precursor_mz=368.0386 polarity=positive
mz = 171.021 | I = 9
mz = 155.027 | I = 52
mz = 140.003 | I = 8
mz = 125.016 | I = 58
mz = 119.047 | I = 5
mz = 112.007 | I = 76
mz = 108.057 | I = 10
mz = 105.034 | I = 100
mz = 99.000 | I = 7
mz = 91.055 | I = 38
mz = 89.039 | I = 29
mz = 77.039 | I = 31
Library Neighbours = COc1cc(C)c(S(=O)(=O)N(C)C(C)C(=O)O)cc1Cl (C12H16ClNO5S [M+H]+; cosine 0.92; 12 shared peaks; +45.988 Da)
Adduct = [M+H]+
Neutral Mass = 367.0315
Candidate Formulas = C13H18ClNO5S2 (-0.5 ppm), C16H11F2NO5S (-3.5 ppm), C13H15ClFNO6S (+5.6 ppm), C10H15FN5O3PS2 (-6.7 ppm), C10H7FN9O4P (-8.0 ppm); 149 CHNOPSFCl formulas within 10 ppm
Formula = C13H18ClNO5S2
Fragments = 155.027 C8H8ClO+, 125.016 C7H6Cl+, 119.047 C8H7O+, 105.034 C7H5O+, 91.055 C7H7+, 89.039 C7H5+, 77.039 C6H5+
Smiles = COc1cc(C)c(S(=O)(=O)NCC2(S(C)(=O)=O)CC2)cc1Cl
Name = 5-chloro-N-[(1-methanesulfonylcyclopropyl)methyl]-4-methoxy-2-methylbenzene-1-sulfonamide
Instrument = Bruker timsTOF Pro 2
Collision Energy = 60 eV
Ccs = 190.0
